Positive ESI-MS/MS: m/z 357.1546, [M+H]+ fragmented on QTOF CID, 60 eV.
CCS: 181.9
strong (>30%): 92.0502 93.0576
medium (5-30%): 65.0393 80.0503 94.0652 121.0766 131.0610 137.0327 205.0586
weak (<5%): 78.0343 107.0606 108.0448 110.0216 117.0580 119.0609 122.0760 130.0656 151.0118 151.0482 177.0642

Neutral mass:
356.1460
Composition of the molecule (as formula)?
C16H19F3N4O2
Give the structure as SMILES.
COC1(c2nc(CC(F)(F)F)no2)CCN(Cc2ccccn2)CC1
